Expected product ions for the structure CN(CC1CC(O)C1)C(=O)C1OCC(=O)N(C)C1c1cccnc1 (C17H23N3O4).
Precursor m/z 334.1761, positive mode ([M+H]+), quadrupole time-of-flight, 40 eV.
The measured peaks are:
# abundant (> 30 %)
121.077 [C7H9N2+]	133.076 [C8H9N2+]	161.072 [C9H9N2O+]	191.083 [C10H11N2O2+]
# less abundant (5–30 %)
82.064 [C5H8N+]	92.050 [C6H6N+]	104.050 [C7H6N+]	120.045 [C7H6NO+]	135.092 [C8H11N2+]	140.035 [C6H6NO3+]	146.084 [C9H10N2+]	148.040 [C8H6NO2+]	154.086 [C8H12NO2+]	168.103 [C9H14NO2+]	193.098 [C10H13N2O2+]	219.077 [C11H11N2O3+]
CCS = 176.1
